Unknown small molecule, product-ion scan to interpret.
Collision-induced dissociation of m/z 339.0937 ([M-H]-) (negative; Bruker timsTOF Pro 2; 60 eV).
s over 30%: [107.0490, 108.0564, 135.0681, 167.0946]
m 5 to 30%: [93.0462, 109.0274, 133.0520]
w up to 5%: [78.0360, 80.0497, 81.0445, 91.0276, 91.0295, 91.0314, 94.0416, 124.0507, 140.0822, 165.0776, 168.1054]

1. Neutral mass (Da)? 340.1005
2. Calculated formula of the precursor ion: C14H16FN4O3S-
3. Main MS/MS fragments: 135.0681 C6H7N4-, 108.0564 C5H6N3-, 93.0462 C5H5N2-
4. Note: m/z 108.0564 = C5H6N3-
5. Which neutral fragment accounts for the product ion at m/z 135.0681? C8H9FO3S
6. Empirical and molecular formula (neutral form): C14H17FN4O3S
7. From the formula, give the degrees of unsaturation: 8
8. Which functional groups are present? methoxy; sulfonamide; benzene ring; pyrrolidine; aryl fluoride
9. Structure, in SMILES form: COC1CN(S(=O)(=O)Cc2ccccc2F)CC1c1c[nH]nn1
10. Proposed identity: 4-[(3S,4S)-1-[(2-fluorophenyl)methanesulfonyl]-4-methoxypyrrolidin-3-yl]-1H-1,2,3-triazole
